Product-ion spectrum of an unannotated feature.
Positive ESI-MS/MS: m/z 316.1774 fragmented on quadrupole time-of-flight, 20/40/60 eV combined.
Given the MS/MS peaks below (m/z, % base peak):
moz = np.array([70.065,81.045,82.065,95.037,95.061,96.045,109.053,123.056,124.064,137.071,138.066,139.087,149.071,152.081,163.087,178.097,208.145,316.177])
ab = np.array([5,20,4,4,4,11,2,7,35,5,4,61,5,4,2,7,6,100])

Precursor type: [M+H]+. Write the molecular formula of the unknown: C16H21N5O2. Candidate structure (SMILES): CN(C)c1ncccc1OC1CCN(C(=O)Cn2cccn2)C1.
